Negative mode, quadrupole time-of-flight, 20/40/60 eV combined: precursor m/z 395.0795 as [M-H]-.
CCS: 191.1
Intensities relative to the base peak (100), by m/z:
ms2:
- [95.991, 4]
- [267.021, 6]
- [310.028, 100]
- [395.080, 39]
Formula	C17H15F3N4O2S
Smiles	CCCNC(=O)Cc1nc2c(-c3cccc(C(F)(F)F)c3)nsc2c(=O)[nH]1
